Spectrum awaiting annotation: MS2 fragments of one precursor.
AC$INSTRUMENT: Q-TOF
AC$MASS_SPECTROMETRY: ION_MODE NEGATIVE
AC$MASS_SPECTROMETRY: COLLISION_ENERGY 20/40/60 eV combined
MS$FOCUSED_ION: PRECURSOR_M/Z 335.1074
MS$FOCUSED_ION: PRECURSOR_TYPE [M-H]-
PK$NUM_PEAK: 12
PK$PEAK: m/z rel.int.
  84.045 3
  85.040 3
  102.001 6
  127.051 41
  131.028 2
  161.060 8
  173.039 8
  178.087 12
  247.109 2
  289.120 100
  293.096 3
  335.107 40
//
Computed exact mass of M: 336.1144. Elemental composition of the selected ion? C16H19N2O4S-. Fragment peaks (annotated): 289.120 C15H17N2O4-; 178.087 C10H12NO2-; 127.051 C5H7N2O2-. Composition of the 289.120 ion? C15H17N2O4-. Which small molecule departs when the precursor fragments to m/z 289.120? CH2S. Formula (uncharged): C16H20N2O4S. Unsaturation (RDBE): 8. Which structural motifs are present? carboxylic acid, amide, thioether, benzene ring. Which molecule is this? 3-[(3-acetyl-1,3-thiazolidin-4-yl)formamido]-2-benzylpropanoic acid. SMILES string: CC(=O)N1CSCC1C(=O)NCC(Cc1ccccc1)C(=O)O.
